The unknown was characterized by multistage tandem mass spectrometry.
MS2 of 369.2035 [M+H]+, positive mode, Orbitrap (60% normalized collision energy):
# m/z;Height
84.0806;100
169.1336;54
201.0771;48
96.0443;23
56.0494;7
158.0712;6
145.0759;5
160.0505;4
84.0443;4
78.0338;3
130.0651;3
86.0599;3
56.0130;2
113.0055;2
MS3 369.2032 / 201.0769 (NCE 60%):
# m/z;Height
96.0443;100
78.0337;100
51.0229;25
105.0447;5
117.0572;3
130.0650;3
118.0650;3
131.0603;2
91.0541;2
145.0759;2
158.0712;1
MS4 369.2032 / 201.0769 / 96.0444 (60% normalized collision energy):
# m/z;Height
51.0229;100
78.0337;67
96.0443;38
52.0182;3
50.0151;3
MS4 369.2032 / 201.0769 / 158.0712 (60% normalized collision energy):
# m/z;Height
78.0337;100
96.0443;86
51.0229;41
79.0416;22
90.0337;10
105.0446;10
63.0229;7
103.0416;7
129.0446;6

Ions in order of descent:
C19H25N6O2+, minus C9H16N2O gives C10H9N4O+, minus C5H3N3 gives C5H6NO+
C19H25N6O2+, minus C9H16N2O gives C10H9N4O+, minus CHNO gives C9H8N3+
1. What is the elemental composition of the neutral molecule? C19H24N6O2
2. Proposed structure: Cc1cc(NC(=O)N2CCCC(N3CCCC3=O)C2)n(-c2ccccn2)n1
